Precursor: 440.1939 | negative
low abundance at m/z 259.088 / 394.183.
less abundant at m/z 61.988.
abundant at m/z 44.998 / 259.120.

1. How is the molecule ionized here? [M+HCOO]-
2. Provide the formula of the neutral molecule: C21H25N5O3
3. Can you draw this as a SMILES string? COc1ccccc1N1CC(C(=O)NC2CCCN(c3ncccn3)C2)CC1=O
4. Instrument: Orbitrap ID-X
5. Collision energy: 20% (normalized)
